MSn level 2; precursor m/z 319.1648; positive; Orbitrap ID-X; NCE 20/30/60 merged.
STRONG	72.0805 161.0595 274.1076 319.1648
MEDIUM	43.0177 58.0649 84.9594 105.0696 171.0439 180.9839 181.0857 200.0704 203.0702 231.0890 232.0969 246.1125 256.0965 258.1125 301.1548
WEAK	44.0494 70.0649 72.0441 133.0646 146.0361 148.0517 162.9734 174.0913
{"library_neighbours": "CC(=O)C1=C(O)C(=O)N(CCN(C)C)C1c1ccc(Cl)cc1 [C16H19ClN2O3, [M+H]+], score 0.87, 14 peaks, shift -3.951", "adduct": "[M+H]+", "candidate_formulas": "C13H26F3O3P (+1.1 ppm), C17H22N2O4 (-1.4 ppm), C11H23N6O3P (+1.9 ppm), C9H24ClFN6O3 (-2.3 ppm); 19 CHNOPSFCl formulas within 5 ppm", "formula": "C17H22N2O4", "neutral_losses": "C2H7N (dimethylamine or ethylamine) to 274.1076", "smiles": "COc1ccccc1C1C(C(C)=O)=C(O)C(=O)N1CCN(C)C"}
